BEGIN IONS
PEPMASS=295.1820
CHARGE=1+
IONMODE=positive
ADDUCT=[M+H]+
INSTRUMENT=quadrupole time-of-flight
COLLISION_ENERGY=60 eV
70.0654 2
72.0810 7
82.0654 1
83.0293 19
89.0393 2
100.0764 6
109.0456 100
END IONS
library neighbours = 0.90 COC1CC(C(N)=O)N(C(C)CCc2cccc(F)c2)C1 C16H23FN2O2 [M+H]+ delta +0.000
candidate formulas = C17H27O2P (-0.5 ppm), C16H23FN2O2 (+1.2 ppm), C14H28FO3P (-4.4 ppm), C16H26N2OS (-6.3 ppm); 13 CHNOPSFCl formulas within 10 ppm
formula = C16H23FN2O2
fragments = 109.0456 C7H6F+; 100.0764 C5H10NO+; 72.0810 C4H10N+
smiles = CC1CN(C(C)CCc2cccc(F)c2)CC(C(N)=O)O1
